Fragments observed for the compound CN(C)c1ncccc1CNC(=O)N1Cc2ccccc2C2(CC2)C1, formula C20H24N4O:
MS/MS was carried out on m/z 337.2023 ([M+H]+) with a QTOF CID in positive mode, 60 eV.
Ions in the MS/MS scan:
92.0502 = 100.0 "C6H6N+" / 94.0659 = 6.1 "C6H8N+" / 108.0689 = 6.3 "C6H8N2+" / 121.0759 = 5.6 "C7H9N2+" / 123.0920 = 14.1 "C7H11N2+" / 127.0549 = 5.9 "C10H7+" / 128.0630 = 27.6 "C10H8+" / 135.0923 = 50.9 "C8H11N2+"
CCS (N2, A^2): 183.8
